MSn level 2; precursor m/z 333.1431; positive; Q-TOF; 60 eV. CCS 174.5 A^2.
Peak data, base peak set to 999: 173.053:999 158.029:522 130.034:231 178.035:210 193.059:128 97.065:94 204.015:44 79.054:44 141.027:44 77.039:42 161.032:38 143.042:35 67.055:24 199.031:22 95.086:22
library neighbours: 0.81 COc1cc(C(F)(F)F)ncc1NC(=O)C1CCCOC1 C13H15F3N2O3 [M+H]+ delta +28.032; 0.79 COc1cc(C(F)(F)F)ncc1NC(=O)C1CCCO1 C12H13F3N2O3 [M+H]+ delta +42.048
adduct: [M+H]+
candidate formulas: C10H25FN4O3S2 (+1.8 ppm), C15H19F3N2O3 (+3.2 ppm), C9H20F3N6O2P (+6.3 ppm); 62 CHNOPSFCl formulas within 10 ppm
formula: C15H19F3N2O3
precursor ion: C15H20F3N2O3+
fragments: 204.015 C7H3F3N2O2+, 193.059 C7H8F3N2O+, 178.035 C6H5F3N2O+, 161.032 C6H4F3N2+, 158.029 C6H4F2N2O+, 97.065 C6H9O+, 79.054 C6H7+, 77.039 C6H5+
smiles: COc1cc(C(F)(F)F)ncc1NC(=O)CCC1CCCOC1
